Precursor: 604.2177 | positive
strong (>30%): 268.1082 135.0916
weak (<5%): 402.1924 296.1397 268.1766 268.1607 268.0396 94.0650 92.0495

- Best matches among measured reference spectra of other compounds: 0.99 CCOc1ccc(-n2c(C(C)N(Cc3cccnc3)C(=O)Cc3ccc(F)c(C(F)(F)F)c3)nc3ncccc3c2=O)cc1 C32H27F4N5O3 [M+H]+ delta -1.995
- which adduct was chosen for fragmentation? [M+H]+
- Elemental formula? C32H28F3N5O4
- Precursor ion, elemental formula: C32H29F3N5O4+
- Key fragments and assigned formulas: 402.1924 C23H24N5O2+; 268.1082 C15H14N3O2+; 135.0916 C8H11N2+
- Which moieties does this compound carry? amide; benzene ring; pyridine; pyrimidine; trifluoromethyl
- Structure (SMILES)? c12cccnc1nc(C(C)N(Cc1cccnc1)C(=O)Cc1ccc(OC(F)(F)F)cc1)n(-c1ccc(OCC)cc1)c2=O
- Instrument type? Orbitrap ID-X
- Energy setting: NCE 30
